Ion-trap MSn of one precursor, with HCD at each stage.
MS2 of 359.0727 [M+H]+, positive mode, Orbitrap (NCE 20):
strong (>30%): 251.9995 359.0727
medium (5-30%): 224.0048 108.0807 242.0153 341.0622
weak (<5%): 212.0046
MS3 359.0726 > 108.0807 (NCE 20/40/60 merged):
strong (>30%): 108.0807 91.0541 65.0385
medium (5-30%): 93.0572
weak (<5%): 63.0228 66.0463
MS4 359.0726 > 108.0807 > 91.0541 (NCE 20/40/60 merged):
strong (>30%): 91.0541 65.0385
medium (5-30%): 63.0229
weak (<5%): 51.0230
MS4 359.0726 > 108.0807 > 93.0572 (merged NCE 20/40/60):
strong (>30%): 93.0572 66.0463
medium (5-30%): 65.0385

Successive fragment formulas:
C17H16ClN4OS+ -(C10H6ClN3OS)-> C7H10N+ -(H3N)-> C7H7+
C17H16ClN4OS+ -(C10H6ClN3OS)-> C7H10N+ -(CH3)-> C6H7N+
Q: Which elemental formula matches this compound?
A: C17H15ClN4OS
Q: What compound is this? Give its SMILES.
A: Cc1ccccc1NC(=O)CSc1n[nH]c(-c2ccc(Cl)cc2)n1
